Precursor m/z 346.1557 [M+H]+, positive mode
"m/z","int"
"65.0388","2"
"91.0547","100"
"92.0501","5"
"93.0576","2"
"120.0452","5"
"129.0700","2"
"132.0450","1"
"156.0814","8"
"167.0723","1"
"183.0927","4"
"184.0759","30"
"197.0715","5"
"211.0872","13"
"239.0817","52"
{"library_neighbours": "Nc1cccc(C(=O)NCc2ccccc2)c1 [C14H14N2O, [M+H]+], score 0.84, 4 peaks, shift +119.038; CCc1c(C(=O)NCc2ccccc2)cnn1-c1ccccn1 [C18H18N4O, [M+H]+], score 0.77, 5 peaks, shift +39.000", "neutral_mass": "345.1477", "candidate_formulas": "C21H19N3O2 (+2.0 ppm), C13H20F5N3O2 (+2.5 ppm), C11H17F2N9O2 (+3.2 ppm), C10H25ClFN7OS (-8.6 ppm), C17H15N9 (+9.8 ppm); 60 CHNOPSFCl formulas within 10 ppm", "formula": "C21H19N3O2", "fragments": "239.0817 C14H11N2O2+, 211.0872 C13H11N2O+, 91.0547 C7H7+", "smiles": "O=C(Cc1cccnc1)Nc1cccc(C(=O)NCc2ccccc2)c1", "instrument": "Bruker timsTOF Pro 2", "collision_energy": "40 eV", "ccs": "181.3"}
